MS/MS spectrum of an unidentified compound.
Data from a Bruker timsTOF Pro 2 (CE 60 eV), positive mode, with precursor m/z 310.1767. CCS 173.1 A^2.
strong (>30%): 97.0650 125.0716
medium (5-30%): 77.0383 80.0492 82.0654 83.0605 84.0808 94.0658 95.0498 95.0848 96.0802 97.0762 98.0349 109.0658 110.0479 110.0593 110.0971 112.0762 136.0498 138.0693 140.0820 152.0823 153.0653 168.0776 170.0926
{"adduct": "[M+H]+", "formula": "C15H23N3O4", "groups": "amide; piperidine", "smiles": "CC1OC(C)C(C(=O)N2CCC(c3n[nH]c(=O)o3)CC2)C1C"}
